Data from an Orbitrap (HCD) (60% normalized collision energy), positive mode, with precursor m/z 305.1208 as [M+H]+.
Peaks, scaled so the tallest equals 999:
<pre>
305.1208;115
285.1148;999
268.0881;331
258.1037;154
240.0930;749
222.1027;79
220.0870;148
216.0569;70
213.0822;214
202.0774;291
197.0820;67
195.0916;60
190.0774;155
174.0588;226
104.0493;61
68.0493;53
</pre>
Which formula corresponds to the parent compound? C15H14F2N4O
Groups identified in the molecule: amide, aniline nitrogen, benzene ring, pyrrolidine, pyrimidine, aryl fluoride
Resolved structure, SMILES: FC1(C(N)=O)CCN(c2ncnc(-c3ccccc3)c2F)C1
